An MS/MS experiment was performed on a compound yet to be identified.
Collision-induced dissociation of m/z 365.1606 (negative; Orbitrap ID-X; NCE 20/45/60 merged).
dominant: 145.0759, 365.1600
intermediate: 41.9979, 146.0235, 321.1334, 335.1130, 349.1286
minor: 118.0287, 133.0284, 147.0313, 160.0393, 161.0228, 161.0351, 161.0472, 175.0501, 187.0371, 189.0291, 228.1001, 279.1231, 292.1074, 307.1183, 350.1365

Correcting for [M-H]-, the parent compound comes out at 365.1606 + 1.0073 = 366.1679 Da.
The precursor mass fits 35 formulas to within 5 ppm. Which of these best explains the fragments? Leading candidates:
C14H23N8O2P -0.8 ppm, 95%
C15H23ClN8O -1.3 ppm, 93%
C20H22N4O3 -3.6 ppm, 97%
Chosen: C20H22N4O3. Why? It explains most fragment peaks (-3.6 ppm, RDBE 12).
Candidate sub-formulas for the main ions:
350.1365 C19H18N4O3-, loss of a methyl radical (CH3)
349.1286 C19H17N4O3-, loss of CH4
335.1130 C18H15N4O3-, loss of C2H6
321.1334 C18H17N4O2-, loss of C2H4O
228.1001 C12H12N4O-, loss of C8H9O2
133.0284 C8H5O2-, loss of C12H16N4O
41.9979 CNO-, loss of C19H21N3O2; cyanate
Solution: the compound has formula C20H22N4O3 and SMILES COc1ccc(Cc2n[nH]c(Nc3cc(C)cc(C)c3)nc2=O)cc1OC.
